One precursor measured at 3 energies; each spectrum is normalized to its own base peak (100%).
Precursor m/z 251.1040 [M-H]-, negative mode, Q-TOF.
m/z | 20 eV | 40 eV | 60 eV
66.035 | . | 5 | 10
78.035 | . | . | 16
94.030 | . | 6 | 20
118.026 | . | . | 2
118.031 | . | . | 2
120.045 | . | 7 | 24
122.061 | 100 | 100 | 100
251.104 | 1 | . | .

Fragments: 122.061 C7H8NO-; 120.045 C7H6NO-; 94.030 C5H4NO-; 78.035 C5H4N-; 66.035 C4H4N-
Formula: C12H16N2O4
Smiles: O=C(O)CCCNC(=O)c1noc2c1CCCC2
